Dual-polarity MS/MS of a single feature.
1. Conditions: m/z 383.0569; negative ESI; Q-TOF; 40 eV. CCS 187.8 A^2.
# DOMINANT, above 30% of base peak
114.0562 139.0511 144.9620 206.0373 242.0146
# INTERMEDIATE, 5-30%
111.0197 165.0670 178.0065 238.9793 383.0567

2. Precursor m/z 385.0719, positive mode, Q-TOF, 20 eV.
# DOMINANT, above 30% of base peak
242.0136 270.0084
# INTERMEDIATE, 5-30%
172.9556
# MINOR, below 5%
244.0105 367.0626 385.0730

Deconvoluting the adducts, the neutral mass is 384.0642 from 383.0569 as [M-H]-, 384.0646 from 385.0719 as [M+H]+.
Elemental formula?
C17H18Cl2N2O4
Give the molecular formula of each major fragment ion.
from the [M-H]- precursor, 242.0146 C11H10Cl2NO-, 206.0373 C11H9ClNO-, 144.9620 C6H3Cl2-, 139.0511 C6H7N2O2-, 114.0562 C5H8NO2-
SMILES:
C1(C(=O)NCC2(C(=O)O)CC2)CCCN1C(=O)c1cc(Cl)cc(Cl)c1
